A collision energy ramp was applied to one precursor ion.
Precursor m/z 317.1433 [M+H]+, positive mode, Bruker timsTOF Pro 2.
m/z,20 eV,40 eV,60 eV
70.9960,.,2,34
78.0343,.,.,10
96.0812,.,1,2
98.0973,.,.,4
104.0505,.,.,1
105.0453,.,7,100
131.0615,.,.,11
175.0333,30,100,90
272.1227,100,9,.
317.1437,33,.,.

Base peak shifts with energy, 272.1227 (C15H18N3S+) first, then 105.0453 (C6H5N2+) at the top of the ramp.
{"formula": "C16H20N4OS", "smiles": "CC1(C(N)=O)CCCCN1Cc1csc(-c2ccccn2)n1"}
